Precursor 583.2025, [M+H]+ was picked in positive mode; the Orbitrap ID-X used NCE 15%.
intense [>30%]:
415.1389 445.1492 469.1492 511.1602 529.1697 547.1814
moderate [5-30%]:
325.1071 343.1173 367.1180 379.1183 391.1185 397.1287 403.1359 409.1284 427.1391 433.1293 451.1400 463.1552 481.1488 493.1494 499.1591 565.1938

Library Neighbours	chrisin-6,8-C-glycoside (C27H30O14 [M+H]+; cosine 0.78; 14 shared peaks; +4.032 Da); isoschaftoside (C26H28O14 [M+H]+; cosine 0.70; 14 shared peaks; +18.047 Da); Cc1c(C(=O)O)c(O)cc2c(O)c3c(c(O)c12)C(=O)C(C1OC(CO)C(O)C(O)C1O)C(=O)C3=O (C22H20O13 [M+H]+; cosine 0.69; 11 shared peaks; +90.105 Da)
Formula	C27H34O14
Fragments	547.1814 C27H31O12+, 445.1492 C23H25O9+, 415.1389 C22H23O8+
Smiles	O=C(CCc1ccccc1)c1c(O)c(C2OC(CO)C(O)C(O)C2O)c(O)c(C2OC(CO)C(O)C(O)C2O)c1O
